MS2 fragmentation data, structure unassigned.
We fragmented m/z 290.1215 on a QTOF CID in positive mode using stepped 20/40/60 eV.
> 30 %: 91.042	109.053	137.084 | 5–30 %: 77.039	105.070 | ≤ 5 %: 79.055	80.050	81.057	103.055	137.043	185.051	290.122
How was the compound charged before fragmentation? [M+H]+. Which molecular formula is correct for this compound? C16H19NO2S. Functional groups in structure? benzene ring; pyridine. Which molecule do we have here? 2-ethoxy-6-{[(2-methylphenyl)methanesulfinyl]methyl}pyridine. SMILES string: CCOc1cccc(CS(=O)Cc2ccccc2C)n1.
